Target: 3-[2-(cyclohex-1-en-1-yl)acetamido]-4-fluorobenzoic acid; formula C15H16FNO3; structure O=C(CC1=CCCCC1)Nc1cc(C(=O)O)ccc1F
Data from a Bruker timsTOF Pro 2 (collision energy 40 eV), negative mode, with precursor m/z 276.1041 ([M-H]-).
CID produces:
#ProductMz	int
184.077	100
110.041	36
132.045	20
182.061	15
158.061	13
107.037	9
169.066	8
212.108	5
90.035	5
168.082	4
108.045	4
166.066	3
156.083	3
169.053	3
150.037	3
131.038	2
118.030	2
92.051	2
